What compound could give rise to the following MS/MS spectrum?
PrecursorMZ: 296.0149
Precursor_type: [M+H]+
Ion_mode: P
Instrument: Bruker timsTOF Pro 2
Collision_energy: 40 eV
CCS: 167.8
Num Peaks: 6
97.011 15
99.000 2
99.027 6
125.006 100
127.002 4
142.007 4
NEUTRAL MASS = 295.0070
PRECURSOR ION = C13H11ClNO3S+
FRAGMENTS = 125.006 C6H5OS+; 99.027 C5H7S+; 97.011 C5H5S+
FORMULA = C13H10ClNO3S
GROUPS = carboxylic acid, amide, benzene ring, thiophene, aryl chloride
SMILES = Cc1cscc1C(=O)Nc1ccc(C(=O)O)c(Cl)c1
